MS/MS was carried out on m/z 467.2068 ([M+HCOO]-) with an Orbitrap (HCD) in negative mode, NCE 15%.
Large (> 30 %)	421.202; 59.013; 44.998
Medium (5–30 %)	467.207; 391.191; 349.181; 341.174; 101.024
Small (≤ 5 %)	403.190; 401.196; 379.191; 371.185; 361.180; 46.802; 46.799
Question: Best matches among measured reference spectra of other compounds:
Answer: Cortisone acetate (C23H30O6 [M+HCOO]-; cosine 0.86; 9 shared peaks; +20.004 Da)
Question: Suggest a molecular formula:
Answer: C23H31FO6
Question: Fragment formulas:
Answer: 421.202 C23H30FO6-, 391.191 C22H28FO5-, 371.185 C22H27O5-, 349.181 C23H25O3-, 341.174 C21H25O4-, 101.024 C4H5O3-, 59.013 C2H3O2-, 44.998 CHO2-
Question: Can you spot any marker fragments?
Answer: 59.013 = acetate or sugar cross-ring ion
Question: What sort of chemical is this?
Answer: Steroids and steroid derivatives / Pregnane steroids
Question: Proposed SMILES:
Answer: CC(=O)OCC(=O)C1(O)CCC2C3CCC4=CC(=O)CCC4(C)C3(F)C(O)CC21C
Question: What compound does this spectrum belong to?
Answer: Fludrocortisone acetate
